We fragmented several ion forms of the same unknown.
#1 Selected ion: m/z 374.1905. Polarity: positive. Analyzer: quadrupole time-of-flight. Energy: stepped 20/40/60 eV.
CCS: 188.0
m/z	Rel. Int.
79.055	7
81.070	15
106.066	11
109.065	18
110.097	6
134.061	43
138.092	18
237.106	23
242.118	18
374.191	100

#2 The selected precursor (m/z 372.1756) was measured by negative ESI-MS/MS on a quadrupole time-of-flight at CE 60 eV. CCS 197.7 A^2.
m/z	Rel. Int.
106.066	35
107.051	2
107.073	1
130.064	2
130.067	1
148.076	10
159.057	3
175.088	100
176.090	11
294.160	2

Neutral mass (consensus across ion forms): 373.1832 from 374.1905 as [M+H]+, 373.1829 from 372.1756 as [M-H]-
Best-fit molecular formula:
C20H27N3O2S
Which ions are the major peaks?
from the [M-H]- precursor, 175.088 C10H11N2O-; 148.076 C9H10NO-; 106.066 C7H8N-
Inferred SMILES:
Cc1c(NC(=O)C2CC23CCNCC3)cccc1C(=O)N1CCSCC1
